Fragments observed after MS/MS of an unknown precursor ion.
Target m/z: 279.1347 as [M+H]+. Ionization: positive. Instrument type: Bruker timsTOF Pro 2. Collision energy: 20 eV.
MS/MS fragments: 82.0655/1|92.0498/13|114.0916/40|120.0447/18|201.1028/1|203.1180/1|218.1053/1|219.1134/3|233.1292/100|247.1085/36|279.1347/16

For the [M+H]+ case the neutral comes to 279.1347 - 1.0073 = 278.1274 Da.
Candidates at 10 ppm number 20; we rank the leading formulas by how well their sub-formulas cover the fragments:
C14H18N2O4 +2.8 ppm, 100%
C12H20F2N2OS +3.5 ppm, 42%
C12H15FN6O -6.2 ppm, 35%
C8H19N6O3P +6.5 ppm, 27%
C9H19ClN6O2 +5.8 ppm, 22%
C14H18N2O4 explains m/z 233.1292 as C13H17N2O2+, a fragment for which C12H20F2N2OS has no subformula.
Top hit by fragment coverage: C14H18N2O4 [+2.8 ppm, RDBE 7]
Breaking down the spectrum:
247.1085 C13H15N2O3+, loss of methanol (CH4O)
233.1292 C13H17N2O2+, loss of formic acid (or H2O + CO) (CH2O2)
120.0447 C7H6NO+, loss of C7H13NO3
114.0916 C6H12NO+, loss of C8H7NO3
92.0498 C6H6N+, loss of C8H13NO4
The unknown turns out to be 2-(methoxymethyl)-1-(3-methylpyridine-2-carbonyl)pyrrolidine-2-carboxylic acid; its formula is C14H18N2O4 and its SMILES is O=C(O)C1(COC)CCCN1C(=O)c1ncccc1C.
Stereo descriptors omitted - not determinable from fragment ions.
